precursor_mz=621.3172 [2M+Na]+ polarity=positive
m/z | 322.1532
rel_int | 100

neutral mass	299.1634
formula	C17H21N3O2
fragments	322.1532 C17H21N3NaO2+
rdbe	9
instrument	Bruker timsTOF Pro 2
collision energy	stepped 20/40/60 eV
ccs	250.8
